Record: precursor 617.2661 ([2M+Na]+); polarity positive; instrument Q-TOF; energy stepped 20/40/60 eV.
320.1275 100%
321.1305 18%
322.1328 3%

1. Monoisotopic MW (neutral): 297.1376
2. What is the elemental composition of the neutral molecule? C15H20FNO4
